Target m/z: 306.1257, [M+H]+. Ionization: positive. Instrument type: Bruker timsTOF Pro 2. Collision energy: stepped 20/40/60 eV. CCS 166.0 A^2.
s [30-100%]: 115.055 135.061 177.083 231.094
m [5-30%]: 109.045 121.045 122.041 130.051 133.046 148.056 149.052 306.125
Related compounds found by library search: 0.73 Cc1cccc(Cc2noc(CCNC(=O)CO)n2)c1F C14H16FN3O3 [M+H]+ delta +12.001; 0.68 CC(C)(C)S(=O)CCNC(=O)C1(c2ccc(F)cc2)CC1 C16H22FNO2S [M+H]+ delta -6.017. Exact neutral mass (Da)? 305.1176. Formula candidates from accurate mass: C10H19F4N3OS (-0.2 ppm), C12H23ClF3NS (-2.5 ppm), C15H16FN3O3 (+2.8 ppm), C8H13F2N9O2 (+7.9 ppm), C13H16ClN7 (+9.3 ppm); 42 CHNOPSFCl formulas within 10 ppm. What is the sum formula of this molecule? C15H16FN3O3. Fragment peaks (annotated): 231.094 C13H12FN2O+, 177.083 C10H10FN2+, 135.061 C9H8F+, 133.046 C9H6F+, 109.045 C7H6F+. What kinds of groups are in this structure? amide, alcohol, benzene ring, aryl fluoride. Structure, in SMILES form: O=C(CO)NCCc1nc(C2(c3ccccc3F)CC2)no1.
